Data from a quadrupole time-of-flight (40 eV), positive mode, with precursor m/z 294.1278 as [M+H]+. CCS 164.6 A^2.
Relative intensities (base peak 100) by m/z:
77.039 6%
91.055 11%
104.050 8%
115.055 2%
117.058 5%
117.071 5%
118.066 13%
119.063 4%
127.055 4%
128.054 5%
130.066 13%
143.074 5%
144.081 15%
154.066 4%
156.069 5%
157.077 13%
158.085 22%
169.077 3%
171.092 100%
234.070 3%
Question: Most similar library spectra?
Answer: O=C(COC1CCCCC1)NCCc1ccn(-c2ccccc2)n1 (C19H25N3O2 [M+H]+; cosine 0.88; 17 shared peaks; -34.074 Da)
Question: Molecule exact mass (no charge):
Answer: 293.1198
Question: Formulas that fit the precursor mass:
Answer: C8H18F3N3O5 (+2.3 ppm), C14H19N3O2S (+2.5 ppm), C19H16FNO (-3.6 ppm), C12H21FNO4P (+4.4 ppm), C6H18ClF2N7O2 (+9.1 ppm); 27 CHNOPSFCl formulas within 10 ppm
Question: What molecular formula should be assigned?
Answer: C14H19N3O2S
Question: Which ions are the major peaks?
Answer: 171.092 C11H11N2+, 158.085 C10H10N2+, 157.077 C10H9N2+, 156.069 C10H8N2+, 154.066 C11H8N+, 77.039 C6H5+
Question: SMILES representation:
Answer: CCCS(=O)(=O)NCCc1ccn(-c2ccccc2)n1
